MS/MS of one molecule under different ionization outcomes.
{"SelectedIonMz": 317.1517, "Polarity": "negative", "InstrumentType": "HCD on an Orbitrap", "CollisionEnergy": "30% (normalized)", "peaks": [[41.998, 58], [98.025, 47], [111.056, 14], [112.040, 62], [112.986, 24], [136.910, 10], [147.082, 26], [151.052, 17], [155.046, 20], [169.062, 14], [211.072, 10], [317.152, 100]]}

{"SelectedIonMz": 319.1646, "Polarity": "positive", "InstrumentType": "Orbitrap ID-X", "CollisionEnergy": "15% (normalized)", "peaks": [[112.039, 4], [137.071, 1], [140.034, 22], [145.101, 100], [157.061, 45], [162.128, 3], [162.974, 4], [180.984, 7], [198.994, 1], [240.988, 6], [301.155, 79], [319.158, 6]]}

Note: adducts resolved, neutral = 318.1590 from 317.1517 as [M-H]-; 318.1573 from 319.1646 as [M+H]+.
- Proposed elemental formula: C17H22N2O4
- Assign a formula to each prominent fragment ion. from the [M-H]- precursor, 155.046 C6H7N2O3-, 147.082 C10H11O-, 112.040 C5H6NO2-, 98.025 C4H4NO2-, 41.998 CNO-
- Predicted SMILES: CC(O)(CCc1ccccc1)CNC(=O)CN1C(=O)CCC1=O
